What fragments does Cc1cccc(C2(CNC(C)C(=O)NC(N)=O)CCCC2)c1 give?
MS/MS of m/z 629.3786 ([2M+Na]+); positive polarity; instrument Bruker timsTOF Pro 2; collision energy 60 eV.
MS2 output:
>30%: m/z 238.1572 [C15H21NNa+] / 309.1571 [C17H22N2NaO2+]
5-30%: m/z 137.0334 [C6H5N2O2+] / 137.0372 / 216.1679 / 216.1761 [C15H22N+] / 238.1523
<5%: m/z 149.0345 / 283.1774 [C16H24N2NaO+]
